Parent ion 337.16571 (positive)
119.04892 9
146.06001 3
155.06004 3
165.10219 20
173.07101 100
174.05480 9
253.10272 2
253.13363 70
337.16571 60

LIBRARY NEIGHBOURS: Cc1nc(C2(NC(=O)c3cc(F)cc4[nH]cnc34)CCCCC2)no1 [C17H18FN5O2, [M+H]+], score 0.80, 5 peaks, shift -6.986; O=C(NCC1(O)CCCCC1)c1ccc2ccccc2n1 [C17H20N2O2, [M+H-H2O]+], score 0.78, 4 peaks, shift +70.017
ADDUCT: [M+H]+
CANDIDATE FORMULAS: C19H20N4O2 (-0.6 ppm), C19H28OS2 (+0.8 ppm), C12H20N10S (-2.6 ppm); 22 CHNOPSFCl formulas within 5 ppm
FORMULA: C19H20N4O2
SMILES: Cc1noc(C2(NC(=O)c3ccc4ccccc4n3)CCCCC2)n1
INSTRUMENT: Orbitrap ID-X
COLLISION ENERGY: NCE 20
